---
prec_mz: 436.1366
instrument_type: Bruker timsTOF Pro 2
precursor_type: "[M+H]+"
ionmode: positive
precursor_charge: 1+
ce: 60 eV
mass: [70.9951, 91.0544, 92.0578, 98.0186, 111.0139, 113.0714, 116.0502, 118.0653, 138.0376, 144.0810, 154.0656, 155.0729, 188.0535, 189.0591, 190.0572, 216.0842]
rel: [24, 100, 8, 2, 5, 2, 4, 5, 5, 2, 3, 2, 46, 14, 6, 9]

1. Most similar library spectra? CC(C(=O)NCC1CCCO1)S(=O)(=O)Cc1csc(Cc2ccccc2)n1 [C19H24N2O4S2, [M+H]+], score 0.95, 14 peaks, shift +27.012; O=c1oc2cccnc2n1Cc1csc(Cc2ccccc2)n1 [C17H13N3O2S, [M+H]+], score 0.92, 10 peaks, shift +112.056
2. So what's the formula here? C20H25N3O4S2
3. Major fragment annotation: 188.0535 C11H10NS+; 111.0139 C5H5NS+; 91.0544 C7H7+
4. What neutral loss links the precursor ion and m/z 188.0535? C9H16N2O4S
5. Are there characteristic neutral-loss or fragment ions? 91.0544 = benzyl/tropylium
6. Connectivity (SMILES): CC(=O)N1CCN(C(=O)C(C)S(=O)(=O)Cc2csc(Cc3ccccc3)n2)CC1
7. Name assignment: 1-(4-acetylpiperazin-1-yl)-2-[(2-benzyl-1,3-thiazol-4-yl)methanesulfonyl]propan-1-one
